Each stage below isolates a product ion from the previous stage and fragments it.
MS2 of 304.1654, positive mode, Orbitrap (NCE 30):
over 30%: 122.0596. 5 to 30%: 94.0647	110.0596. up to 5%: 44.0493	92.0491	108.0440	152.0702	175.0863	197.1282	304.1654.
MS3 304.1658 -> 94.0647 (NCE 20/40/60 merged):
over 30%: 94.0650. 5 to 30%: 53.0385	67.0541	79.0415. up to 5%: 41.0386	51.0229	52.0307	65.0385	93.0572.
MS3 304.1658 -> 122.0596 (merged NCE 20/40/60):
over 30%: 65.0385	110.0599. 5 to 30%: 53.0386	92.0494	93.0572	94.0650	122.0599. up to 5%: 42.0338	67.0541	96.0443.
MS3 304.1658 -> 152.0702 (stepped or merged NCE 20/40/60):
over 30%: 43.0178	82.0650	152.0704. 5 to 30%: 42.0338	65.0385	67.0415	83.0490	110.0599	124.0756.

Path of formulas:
C16H22N3O3+ -(C10H14N2O3)-> C6H8N+
C16H22N3O3+ -(C9H14N2O2)-> C7H8NO+
C16H22N3O3+ -(C8H12N2O)-> C8H10NO2+
{"adduct": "[M+H]+", "formula": "C16H21N3O3", "name": "3-(3,5-DIMETHYL-1,2-OXAZOL-4-YL)-N-[(2-METHOXYPYRIDIN-3-YL)METHYL]-N-METHYLPROPANAMIDE", "smiles": "C(=O)(CCc1c(C)noc1C)N(C)Cc1cccnc1OC"}
